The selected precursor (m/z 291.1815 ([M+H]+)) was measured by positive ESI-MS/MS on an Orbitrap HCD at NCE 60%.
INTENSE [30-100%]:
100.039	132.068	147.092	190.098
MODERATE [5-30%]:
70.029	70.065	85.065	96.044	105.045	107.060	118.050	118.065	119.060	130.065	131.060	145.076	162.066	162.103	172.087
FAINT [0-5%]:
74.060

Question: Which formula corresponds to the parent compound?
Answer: C15H22N4O2
Question: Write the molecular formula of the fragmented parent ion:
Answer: C15H23N4O2+
Question: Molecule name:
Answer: (3S)-3-methoxy-N-[1-(pyridin-2-yl)pyrrolidin-3-yl]pyrrolidine-1-carboxamide
Question: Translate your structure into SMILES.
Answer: COC1CCN(C(=O)NC2CCN(c3ccccn3)C2)C1
